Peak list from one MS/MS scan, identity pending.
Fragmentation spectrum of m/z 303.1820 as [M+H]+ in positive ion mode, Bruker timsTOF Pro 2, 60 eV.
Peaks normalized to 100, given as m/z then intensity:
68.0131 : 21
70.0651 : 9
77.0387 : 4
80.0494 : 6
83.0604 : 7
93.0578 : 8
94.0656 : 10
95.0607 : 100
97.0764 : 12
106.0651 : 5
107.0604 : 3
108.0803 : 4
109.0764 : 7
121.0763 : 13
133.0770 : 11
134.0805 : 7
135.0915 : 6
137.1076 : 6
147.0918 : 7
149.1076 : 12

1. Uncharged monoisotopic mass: 302.1743
2. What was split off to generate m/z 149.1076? C7H10N2O2
3. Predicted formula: C16H22N4O2
4. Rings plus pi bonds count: 8
5. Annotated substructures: amide, piperidine, pyrazole
6. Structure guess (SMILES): Cc1cc(C2CCCN(C(=O)c3cc(C(C)C)no3)C2)n[nH]1
